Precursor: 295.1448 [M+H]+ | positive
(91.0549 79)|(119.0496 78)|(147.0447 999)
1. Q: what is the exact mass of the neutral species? 294.1368
2. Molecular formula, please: C18H18N2O2
3. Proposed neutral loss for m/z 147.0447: C9H12N2
4. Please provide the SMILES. O=C(c1ccc2c(c1)CCO2)N(Cc1ccccn1)C1CC1
5. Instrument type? Bruker timsTOF Pro 2
6. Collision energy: 40 eV
7. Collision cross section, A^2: 169.9
